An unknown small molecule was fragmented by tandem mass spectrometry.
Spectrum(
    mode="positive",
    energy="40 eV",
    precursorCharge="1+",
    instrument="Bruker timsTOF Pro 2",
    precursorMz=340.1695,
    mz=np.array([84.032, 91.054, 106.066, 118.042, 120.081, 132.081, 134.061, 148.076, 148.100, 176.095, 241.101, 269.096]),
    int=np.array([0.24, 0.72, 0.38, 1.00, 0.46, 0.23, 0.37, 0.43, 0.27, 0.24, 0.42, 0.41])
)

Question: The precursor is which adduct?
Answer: [M+H]+
Question: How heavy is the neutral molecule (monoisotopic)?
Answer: 339.1617
Question: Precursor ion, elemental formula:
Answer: C16H26N3O3S+
Question: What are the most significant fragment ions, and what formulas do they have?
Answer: 148.076 C9H10NO+, 120.081 C8H10N+, 91.054 C7H7+
Question: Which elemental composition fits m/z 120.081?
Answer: C8H10N+
Question: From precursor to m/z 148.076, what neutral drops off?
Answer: C7H16N2O2S
Question: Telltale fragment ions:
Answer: 91.054 = benzyl/tropylium
Question: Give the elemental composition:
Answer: C16H25N3O3S
Question: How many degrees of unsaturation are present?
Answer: 6
Question: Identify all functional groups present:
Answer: amide; tertiary amine; sulfonamide; benzene ring; pyrrolidine
Question: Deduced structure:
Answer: CCS(=O)(=O)NCCNC(=O)c1ccc(CN2CCCC2)cc1
